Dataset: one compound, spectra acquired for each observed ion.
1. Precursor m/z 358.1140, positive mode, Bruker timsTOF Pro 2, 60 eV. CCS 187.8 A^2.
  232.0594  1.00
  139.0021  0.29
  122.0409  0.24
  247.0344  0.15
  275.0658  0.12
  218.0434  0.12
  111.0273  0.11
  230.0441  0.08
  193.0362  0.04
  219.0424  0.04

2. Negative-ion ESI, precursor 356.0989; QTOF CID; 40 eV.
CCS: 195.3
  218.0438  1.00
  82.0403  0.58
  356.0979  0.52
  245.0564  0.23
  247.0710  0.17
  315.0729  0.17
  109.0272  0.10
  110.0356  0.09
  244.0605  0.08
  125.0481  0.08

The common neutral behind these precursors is 357.1067 from 358.1140 as [M+H]+; 357.1062 from 356.0989 as [M-H]-.
formula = C17H16FN5OS
fragments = from the [M+H]+ precursor, 275.0658 C14H12FN2OS+, 247.0344 C12H8FN2OS+, 232.0594 C13H11FNS+, 230.0441 C13H9FNS+, 218.0434 C12H9FNS+
smiles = Cc1n[nH]nc1C(=O)NC1CCCc2nc(-c3ccc(F)cc3)sc21
